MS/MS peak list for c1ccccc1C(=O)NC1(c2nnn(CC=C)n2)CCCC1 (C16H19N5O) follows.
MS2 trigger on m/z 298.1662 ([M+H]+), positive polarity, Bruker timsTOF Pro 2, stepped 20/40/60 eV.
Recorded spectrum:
Peak: 77.0390, Intensity: 46
Peak: 79.0546, Intensity: 15
Peak: 91.0546, Intensity: 8
Peak: 93.0702, Intensity: 10
Peak: 94.0659, Intensity: 10
Peak: 105.0338, Intensity: 58
Peak: 122.0607, Intensity: 14
Peak: 134.0968, Intensity: 10
Peak: 177.1141, Intensity: 100
Peak: 298.1668, Intensity: 6
